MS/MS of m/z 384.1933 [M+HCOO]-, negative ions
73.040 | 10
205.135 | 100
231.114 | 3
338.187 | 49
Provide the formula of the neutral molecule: C20H25N3O2
Assign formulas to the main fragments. 338.187 C20H24N3O2-, 231.114 C13H15N2O2-, 205.135 C12H17N2O-, 73.040 C2H5N2O-
In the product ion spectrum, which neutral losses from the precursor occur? CH2O2 (formic acid from the adduct) to 338.187
Double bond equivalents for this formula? 10
What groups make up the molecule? amide; urea; benzene ring
Structure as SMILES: Cc1ccc(C)c(C(C)NC(=O)CNC(=O)NCc2ccccc2)c1
Instrument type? Bruker timsTOF Pro 2
Which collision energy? 20/40/60 eV combined
Collision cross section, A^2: 195.5
